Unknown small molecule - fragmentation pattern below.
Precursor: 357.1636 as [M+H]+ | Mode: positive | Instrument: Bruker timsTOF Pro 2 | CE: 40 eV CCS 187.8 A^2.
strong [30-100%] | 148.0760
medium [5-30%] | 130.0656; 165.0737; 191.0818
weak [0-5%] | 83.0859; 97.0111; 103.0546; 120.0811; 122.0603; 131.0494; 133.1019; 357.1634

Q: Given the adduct [M+H]+, what is the neutral mass? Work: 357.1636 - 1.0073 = 356.1563 Da.
Even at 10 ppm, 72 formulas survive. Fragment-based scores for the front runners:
C20H24N2O2S +1.3 ppm, 99%
C12H20N8O5 +1.8 ppm, 97%
C17H25FN2O3S -1.9 ppm, 99%
Fragment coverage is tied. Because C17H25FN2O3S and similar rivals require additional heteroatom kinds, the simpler C20H24N2O2S is chosen (+1.3 ppm; RDBE 10).
Major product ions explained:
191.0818 C10H11N2O2+, loss of C10H14S
165.0737 C10H13S+, loss of C10H12N2O2
148.0760 C9H10NO+, loss of C11H15NOS
131.0494 C9H7O+, loss of C11H18N2OS
130.0656 C9H8N+, loss of C11H17NO2S
Proposed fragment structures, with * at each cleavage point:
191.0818 *C(=O)NC1CCCc2[nH]c(=O)ccc21
165.0737 *C1(c2cccs2)CCCCC1
148.0760 *C1CCCc2[nH]c(=O)ccc21
Hence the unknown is O=C(NC1CCCc2[nH]c(=O)ccc21)C1(c2cccs2)CCCCC1, corresponding to C20H24N2O2S.
